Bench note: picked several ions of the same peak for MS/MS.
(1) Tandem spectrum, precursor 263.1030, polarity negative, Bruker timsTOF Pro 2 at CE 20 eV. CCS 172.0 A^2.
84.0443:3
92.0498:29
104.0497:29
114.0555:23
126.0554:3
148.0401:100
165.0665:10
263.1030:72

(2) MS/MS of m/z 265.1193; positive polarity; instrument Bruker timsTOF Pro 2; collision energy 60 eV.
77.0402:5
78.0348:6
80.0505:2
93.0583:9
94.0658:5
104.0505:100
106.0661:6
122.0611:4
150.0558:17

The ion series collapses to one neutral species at 264.1103 from 263.1030 as [M-H]-; 264.1120 from 265.1193 as [M+H]+.
Formula: C13H16N2O4
Fragments: from the [M-H]- precursor, 165.0665 C8H9N2O2-; 148.0401 C8H6NO2-; 114.0555 C5H8NO2-; 104.0497 C7H6N-; 92.0498 C6H6N-
Smiles: n1ccc(CC(NC(=O)C2CCOC2)C(=O)O)cc1
